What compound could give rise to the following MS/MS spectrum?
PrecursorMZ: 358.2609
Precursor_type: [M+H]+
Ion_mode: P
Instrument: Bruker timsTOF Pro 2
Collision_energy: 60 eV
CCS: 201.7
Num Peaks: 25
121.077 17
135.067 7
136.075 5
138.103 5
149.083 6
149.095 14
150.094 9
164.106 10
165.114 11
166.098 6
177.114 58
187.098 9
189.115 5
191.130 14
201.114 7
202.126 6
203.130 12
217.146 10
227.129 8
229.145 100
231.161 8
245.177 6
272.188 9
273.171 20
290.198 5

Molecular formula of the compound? C20H31N5O
Translate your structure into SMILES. O=C(CC1CCN(c2cc(N3CCCC3)ncn2)CC1)NC1CCCC1
